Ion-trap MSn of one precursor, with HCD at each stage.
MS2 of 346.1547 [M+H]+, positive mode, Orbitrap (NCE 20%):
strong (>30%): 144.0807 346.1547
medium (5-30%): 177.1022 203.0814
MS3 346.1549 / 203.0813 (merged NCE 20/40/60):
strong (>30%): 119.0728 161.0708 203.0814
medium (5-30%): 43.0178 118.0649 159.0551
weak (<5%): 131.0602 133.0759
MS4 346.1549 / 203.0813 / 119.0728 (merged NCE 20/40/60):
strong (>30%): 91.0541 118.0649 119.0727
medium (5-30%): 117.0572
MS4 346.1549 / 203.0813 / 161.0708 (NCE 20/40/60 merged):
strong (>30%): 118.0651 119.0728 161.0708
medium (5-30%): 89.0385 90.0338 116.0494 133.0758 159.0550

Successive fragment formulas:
C21H20N3O2+, minus C10H9N gives C11H11N2O2+, minus C3H2NO2 gives C8H9N+
C21H20N3O2+, minus C10H9N gives C11H11N2O2+, minus C2H2O gives C9H9N2O+
{"formula": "C21H19N3O2", "smiles": "CC(=O)N1CCc2cc(NC(=O)Nc3cccc4ccccc34)ccc21"}
